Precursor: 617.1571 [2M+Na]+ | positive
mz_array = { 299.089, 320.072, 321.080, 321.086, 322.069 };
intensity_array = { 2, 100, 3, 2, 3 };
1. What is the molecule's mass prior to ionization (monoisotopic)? 297.0835
2. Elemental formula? C14H16FNO3S
3. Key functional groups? amide, sulfone, benzene ring, aryl fluoride
4. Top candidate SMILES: CS(=O)(=O)c1ccc(NC(=O)C2CC=CCC2)cc1F
5. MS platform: Bruker timsTOF Pro 2
6. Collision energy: stepped 20/40/60 eV
7. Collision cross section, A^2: 239.8
